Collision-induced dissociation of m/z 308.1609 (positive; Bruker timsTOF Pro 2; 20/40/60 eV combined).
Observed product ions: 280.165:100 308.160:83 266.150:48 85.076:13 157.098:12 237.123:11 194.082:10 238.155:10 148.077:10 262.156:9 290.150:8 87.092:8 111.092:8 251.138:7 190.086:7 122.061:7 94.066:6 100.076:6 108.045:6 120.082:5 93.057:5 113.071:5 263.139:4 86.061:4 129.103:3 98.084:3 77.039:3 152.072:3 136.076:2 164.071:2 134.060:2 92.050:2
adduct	[M+H]+
formula	C15H21N3O4
smiles	CC(=O)Nc1ccc(OCC(O)CN2CCNC(=O)C2)cc1
